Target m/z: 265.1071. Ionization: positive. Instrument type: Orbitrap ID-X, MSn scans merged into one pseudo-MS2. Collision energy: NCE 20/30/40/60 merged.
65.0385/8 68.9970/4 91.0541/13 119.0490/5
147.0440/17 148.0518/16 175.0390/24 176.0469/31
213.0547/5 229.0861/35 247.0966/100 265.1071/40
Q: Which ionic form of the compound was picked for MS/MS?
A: [M+H]+
Q: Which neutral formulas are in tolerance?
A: C14H16O5 (+0.2 ppm), C7H16N6O3S (-2.4 ppm), C11H17FO6 (-4.1 ppm), C15H12N4O (-4.9 ppm); 11 CHNOPSFCl formulas within 5 ppm
Q: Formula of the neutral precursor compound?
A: C14H16O5
Q: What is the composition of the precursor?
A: C14H17O5+
Q: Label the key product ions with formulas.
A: 247.0966 C14H15O4+; 229.0861 C14H13O3+; 176.0469 C10H8O3+
Q: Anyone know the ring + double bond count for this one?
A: 7
Q: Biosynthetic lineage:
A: Shikimates and Phenylpropanoids > Coumarins
Q: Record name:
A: (+)-Peusedanol
Q: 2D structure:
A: c12ccc(=O)oc1cc(O)c(CC(O)C(C)(C)O)c2
Q: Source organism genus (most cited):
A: Peucedanum
